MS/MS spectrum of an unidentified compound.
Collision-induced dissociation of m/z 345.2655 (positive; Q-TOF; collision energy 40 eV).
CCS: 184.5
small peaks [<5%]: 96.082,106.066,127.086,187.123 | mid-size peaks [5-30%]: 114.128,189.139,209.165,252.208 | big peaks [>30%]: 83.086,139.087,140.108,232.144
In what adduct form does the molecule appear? [M+H]+
Precursor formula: C20H33N4O+
Assign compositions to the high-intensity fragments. 232.144 C13H18N3O+, 140.108 C8H14NO+, 83.086 C6H11+
Single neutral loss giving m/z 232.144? C7H15N
Based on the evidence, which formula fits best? C20H32N4O
RDBE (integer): 7
Detected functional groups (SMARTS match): tertiary amine; urea; pyridine; piperidine
Candidate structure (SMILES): CN(C(=O)NC1CCN(CCc2ccncc2)CC1)C1CCCCC1
Molecule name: 3-cyclohexyl-3-methyl-1-{1-[2-(pyridin-4-yl)ethyl]piperidin-4-yl}urea
